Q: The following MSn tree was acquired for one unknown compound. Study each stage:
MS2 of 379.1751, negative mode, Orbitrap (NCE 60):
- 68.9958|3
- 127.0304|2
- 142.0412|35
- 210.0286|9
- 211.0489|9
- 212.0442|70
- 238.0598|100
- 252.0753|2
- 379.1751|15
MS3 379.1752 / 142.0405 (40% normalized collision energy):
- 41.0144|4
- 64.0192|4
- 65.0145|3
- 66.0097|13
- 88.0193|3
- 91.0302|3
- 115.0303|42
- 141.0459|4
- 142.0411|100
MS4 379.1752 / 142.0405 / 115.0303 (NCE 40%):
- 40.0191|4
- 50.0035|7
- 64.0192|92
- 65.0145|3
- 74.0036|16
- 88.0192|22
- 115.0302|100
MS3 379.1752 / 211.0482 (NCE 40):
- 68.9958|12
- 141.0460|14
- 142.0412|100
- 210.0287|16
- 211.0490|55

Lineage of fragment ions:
C19H22F3N4O-, minus C11H18F3NO gives C8H4N3-, minus CHN gives C7H3N2-
C19H22F3N4O-, minus C9H16N2O gives C10H6F3N2-
{"adduct": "[M-H]-", "formula": "C19H23F3N4O", "smiles": "FC(F)(F)c1nc(NC2CCN(CC3CCCO3)CC2)c2ccccc2n1"}
